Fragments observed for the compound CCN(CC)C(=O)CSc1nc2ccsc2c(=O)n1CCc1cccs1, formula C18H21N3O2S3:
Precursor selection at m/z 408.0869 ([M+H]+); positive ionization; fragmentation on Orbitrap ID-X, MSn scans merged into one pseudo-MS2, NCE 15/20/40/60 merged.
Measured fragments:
44.979 3
67.054 7
95.049 5
105.044 2
111.026 100
334.998 83
408.087 6
